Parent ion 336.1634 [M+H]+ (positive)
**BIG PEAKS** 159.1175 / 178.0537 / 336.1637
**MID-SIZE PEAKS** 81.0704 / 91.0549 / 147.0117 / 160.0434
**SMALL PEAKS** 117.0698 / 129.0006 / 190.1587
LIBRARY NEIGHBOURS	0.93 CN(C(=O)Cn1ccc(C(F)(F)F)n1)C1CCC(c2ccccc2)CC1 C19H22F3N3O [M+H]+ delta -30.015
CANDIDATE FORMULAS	C12H24F3NO6 (+1.6 ppm), C18H25NO3S (+1.8 ppm), C15H29NO3S2 (-8.2 ppm); 38 CHNOPSFCl formulas within 10 ppm
FORMULA	C18H25NO3S
PRECURSOR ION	C18H26NO3S+
FRAGMENTS	178.0537 C6H12NO3S+; 159.1175 C12H15+; 91.0549 C7H7+
DIAGNOSTIC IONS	91.0549 = benzyl/tropylium
SMILES	CN(C(=O)C1CCS(=O)(=O)C1)C1CCC(c2ccccc2)CC1
INSTRUMENT	Bruker timsTOF Pro 2
COLLISION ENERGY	20 eV
CCS	184.7
